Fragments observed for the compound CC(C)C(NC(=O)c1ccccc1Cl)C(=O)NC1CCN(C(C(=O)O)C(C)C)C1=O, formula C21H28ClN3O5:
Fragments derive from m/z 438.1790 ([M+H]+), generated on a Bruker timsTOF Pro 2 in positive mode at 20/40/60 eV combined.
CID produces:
```
84.0810|7 C5H10N+
111.0002|6 C6H4Cl+
127.1238|2 C7H15N2+
130.0870|5 C6H12NO2+
138.9954|100 C7H4ClO+
155.1186|7 C8H15N2O+
201.1242|22 C9H17N2O3+
210.0686|43 C11H13ClNO+
238.0635|30 C12H13ClNO2+
392.1726|2 C20H27ClN3O3+
438.1801|2 C21H29ClN3O5+
```
CCS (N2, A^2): 204.4
